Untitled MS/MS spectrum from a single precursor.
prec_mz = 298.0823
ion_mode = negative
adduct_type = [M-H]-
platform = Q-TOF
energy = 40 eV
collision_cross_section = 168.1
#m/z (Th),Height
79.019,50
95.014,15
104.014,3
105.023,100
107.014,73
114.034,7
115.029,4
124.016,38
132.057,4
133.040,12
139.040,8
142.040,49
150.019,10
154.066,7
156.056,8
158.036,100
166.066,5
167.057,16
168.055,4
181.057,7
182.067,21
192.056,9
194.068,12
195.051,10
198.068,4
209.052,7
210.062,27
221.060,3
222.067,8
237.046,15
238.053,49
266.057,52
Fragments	158.036 C8H4N3O-; 107.014 C6H3O2-; 105.023 C6H3NO-
Formula	C15H13N3O4
Smiles	COC(=O)Cc1occc1C(=O)Nc1ccc2[nH]ncc2c1
